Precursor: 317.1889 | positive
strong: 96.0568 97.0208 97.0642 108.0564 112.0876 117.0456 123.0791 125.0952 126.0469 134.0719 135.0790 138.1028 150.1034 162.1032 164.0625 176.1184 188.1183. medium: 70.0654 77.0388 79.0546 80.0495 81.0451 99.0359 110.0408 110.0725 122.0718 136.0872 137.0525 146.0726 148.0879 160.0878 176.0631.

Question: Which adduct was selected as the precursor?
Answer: [M+H]+
Question: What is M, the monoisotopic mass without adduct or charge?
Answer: 316.1812
Question: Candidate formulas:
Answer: C16H21FN6 (+1.4 ppm), C8H25FN8O2S (+3.5 ppm), C11H24N8OS (+7.1 ppm), C10H26ClFN6O2 (+8.4 ppm), C9H26FN6O3P (+8.9 ppm); 24 CHNOPSFCl formulas within 10 ppm
Question: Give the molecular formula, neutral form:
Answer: C16H21FN6
Question: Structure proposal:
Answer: CC(C)c1n[nH]c(C2CN(c3cc(F)ncn3)CC2C2CC2)n1
Question: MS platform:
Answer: Bruker timsTOF Pro 2
Question: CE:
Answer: 60 eV
Question: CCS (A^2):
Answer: 177.0
